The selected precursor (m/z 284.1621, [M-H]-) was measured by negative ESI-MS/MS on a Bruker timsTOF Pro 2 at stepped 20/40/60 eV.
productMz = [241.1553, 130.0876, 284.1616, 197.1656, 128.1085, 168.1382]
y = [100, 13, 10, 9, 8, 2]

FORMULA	C13H23N3O4
SMILES	CCC(C)C(NC(=O)C1CCCN(C(N)=O)C1)C(=O)O
